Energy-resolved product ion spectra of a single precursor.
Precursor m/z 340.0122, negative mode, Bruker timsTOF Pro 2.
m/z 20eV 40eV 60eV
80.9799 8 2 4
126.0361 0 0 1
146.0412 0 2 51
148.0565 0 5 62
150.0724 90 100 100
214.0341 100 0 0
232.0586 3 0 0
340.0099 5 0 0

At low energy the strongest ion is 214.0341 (C9H9FNO2S-), but at high energy 150.0724 (C9H9FN-) outgrows it.
1. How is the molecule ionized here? [M-H]-
2. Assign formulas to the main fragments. 214.0341 C9H9FNO2S-, 150.0724 C9H9FN-, 148.0565 C9H7FN-
3. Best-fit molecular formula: C14H12FNO4S2
4. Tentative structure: O=C(O)c1csc(S(=O)(=O)N2CCCc3ccc(F)cc32)c1
5. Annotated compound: 5-[(7-fluoro-1,2,3,4-tetrahydroquinolin-1-yl)sulfonyl]thiophene-3-carboxylic acid
